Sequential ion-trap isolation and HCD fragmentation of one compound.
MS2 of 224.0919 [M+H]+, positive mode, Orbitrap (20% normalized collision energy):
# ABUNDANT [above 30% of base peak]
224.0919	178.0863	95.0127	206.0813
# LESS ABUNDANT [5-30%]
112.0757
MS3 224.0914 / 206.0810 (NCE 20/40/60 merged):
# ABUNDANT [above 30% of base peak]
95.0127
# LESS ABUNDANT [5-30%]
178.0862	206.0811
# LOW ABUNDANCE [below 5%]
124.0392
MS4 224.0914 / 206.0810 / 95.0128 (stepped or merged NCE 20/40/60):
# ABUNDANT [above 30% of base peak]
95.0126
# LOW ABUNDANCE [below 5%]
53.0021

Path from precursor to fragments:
C11H14NO4+, minus H2O gives C11H12NO3+, minus C6H9NO gives C5H3O2+
Question: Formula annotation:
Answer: C11H13NO4
Question: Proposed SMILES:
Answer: O=C(O)C1CCN(C(=O)c2ccco2)CC1
